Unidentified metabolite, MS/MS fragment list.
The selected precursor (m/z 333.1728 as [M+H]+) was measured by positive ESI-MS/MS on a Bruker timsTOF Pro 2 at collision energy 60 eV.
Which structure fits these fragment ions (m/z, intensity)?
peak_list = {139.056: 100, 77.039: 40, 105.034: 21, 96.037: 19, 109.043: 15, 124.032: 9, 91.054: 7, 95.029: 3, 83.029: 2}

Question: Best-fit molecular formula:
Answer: C17H21FN4O2
Question: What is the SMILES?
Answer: COc1ccc(CN2CCN(C(=O)c3cnn(C)c3)CC2)cc1F
